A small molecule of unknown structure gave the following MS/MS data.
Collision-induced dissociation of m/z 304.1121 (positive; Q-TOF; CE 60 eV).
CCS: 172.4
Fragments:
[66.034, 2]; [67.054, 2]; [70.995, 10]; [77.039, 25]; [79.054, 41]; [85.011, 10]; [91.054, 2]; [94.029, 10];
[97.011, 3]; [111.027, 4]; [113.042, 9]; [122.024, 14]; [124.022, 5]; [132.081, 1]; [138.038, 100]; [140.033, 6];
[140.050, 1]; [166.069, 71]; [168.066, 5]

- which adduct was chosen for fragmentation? [M+H]+
- Give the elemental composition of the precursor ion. C15H18N3O2S+
- How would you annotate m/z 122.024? C6H4NO2+
- Which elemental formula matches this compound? C15H17N3O2S
- Can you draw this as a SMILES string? CC(NC(=O)c1ccc(O)nc1)c1nc2c(s1)CCCC2
